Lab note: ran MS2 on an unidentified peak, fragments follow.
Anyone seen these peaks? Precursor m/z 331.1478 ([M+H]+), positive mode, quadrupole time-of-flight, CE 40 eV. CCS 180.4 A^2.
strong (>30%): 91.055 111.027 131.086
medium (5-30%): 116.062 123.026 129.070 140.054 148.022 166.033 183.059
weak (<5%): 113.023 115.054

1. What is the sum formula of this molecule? C18H22N2O2S
2. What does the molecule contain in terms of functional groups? alcohol; urea; benzene ring; thiophene
3. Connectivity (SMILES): O=C(NC(CCCO)c1ccccc1)N1CCc2sccc2C1
